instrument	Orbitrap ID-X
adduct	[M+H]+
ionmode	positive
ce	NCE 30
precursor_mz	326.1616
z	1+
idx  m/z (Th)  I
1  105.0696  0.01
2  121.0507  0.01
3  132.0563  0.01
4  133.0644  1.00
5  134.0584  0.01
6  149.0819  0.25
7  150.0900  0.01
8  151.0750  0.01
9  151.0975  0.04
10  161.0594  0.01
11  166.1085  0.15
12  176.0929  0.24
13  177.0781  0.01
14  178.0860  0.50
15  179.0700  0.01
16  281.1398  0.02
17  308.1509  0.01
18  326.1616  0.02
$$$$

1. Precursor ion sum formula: C17H20N5O2+
2. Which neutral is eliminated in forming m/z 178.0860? C7H8N4
3. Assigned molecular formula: C17H19N5O2
4. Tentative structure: CCc1nn(C)c2n[nH]c(NC(=O)C3CCc4cccc(O)c43)c12
5. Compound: N-{4-ethyl-6-methyl-1H,6H-[1,2]diazolo[3,4-c]pyrazol-3-yl}-7-hydroxy-2,3-dihydro-1H-indene-1-carboxamide
